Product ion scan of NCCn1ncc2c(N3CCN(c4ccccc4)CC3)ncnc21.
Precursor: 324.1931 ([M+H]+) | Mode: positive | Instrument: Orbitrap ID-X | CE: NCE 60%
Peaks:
strong (>30%): 121.051 162.077 188.093 281.151
medium (5-30%): 44.049 104.049 120.081 135.066 147.066 161.082 161.107 307.166
